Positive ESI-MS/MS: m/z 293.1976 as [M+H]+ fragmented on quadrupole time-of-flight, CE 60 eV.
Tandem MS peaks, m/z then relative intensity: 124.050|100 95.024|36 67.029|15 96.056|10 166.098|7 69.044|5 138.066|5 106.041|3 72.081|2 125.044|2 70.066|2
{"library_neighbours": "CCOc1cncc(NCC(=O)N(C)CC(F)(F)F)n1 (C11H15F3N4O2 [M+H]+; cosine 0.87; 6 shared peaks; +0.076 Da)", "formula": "C15H24N4O2", "precursor_ion": "C15H25N4O2+", "rdbe": "6", "smiles": "CCCN(CC(N)=O)c1cncc(OCC2CCCC2)n1"}
